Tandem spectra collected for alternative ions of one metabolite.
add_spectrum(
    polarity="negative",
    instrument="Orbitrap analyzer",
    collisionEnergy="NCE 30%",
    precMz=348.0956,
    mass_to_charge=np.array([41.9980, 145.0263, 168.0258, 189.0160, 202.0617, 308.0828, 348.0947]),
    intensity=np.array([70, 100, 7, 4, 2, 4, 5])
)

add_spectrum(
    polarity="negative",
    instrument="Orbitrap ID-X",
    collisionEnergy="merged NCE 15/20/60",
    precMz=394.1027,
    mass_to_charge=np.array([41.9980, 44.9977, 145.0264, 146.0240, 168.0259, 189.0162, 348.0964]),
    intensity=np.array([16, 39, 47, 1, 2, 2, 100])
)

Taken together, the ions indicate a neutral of 349.1029 from 348.0956 as [M-H]-, 349.1045 from 394.1027 as [M+HCOO]-.
{"formula": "C17H14F3N3O2", "fragments": "from the [M-H]- precursor, 308.0828 C17H11FN3O2-, 145.0263 C7H4F3-, 41.9980 CNO-", "smiles": "Cn1nccc1-c1ccc(CNC(=O)c2ccccc2C(F)(F)F)o1"}
